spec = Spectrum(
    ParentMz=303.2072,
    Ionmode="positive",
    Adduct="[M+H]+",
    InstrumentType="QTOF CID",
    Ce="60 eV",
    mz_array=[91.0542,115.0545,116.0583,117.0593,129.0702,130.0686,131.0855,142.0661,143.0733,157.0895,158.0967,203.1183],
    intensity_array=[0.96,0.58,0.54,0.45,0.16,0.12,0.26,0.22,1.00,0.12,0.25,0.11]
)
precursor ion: C18H27N2O2+
diagnostic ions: 91.0542 = benzyl/tropylium
formula: C18H26N2O2
rdbe: 7
smiles: CC(C)(C#N)c1ccccc1CN(CCO)C1CCOCC1
